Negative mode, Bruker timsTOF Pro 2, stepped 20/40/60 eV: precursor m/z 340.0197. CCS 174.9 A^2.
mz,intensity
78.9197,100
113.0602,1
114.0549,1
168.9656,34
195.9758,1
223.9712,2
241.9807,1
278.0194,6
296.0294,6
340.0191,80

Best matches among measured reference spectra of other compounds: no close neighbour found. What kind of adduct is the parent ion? [M-H]-. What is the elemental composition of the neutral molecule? C14H16BrNO4. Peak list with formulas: 296.0294 C13H15BrNO2-, 278.0194 C13H13BrNO-, 168.9656 C7H6Br-, 78.9197 Br-. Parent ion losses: CO2 (carbon dioxide) to 296.0294. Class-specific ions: 78.9197 = bromide. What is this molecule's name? 2-{N-[(3-bromophenyl)methyl]-1-(oxolan-2-yl)formamido}acetic acid. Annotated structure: O=C(O)CN(Cc1cccc(Br)c1)C(=O)C1CCCO1.
